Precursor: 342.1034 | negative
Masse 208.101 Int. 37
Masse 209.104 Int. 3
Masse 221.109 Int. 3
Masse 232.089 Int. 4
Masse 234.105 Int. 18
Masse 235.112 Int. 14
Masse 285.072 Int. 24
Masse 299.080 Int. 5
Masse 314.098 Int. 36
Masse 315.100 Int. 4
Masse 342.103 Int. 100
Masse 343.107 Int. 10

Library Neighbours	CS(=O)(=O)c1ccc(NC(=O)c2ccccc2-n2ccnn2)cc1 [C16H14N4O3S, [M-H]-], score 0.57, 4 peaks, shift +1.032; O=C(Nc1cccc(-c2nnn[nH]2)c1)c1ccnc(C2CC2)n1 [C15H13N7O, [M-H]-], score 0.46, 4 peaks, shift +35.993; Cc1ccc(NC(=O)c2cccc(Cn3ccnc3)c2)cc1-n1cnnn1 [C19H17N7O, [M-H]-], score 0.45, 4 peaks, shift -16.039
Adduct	[M-H]-
Formula	C16H17N5O2S
Groups	aniline nitrogen, sulfonamide, benzene ring
Smiles	Cc1ccc(C)c(S(=O)(=O)Nc2cccc(-c3nnnn3C)c2)c1
Name	2,5-dimethyl-N-[3-(1-methyl-1H-1,2,3,4-tetrazol-5-yl)phenyl]benzene-1-sulfonamide
Instrument	Bruker timsTOF Pro 2
Collision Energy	20/40/60 eV combined
Ccs	176.9
